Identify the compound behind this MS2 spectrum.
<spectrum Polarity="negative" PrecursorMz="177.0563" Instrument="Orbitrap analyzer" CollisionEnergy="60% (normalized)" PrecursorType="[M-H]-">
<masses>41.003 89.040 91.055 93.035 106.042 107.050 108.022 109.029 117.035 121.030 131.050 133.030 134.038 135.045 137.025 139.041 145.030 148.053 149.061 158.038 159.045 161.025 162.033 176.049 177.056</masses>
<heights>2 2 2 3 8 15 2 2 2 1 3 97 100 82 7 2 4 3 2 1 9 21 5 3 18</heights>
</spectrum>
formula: C10H10O3
groups: ketone; phenol; benzene ring
name: Osmundacetone
smiles: CC(=O)C=Cc1ccc(O)c(O)c1
main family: Hymenochaetaceae
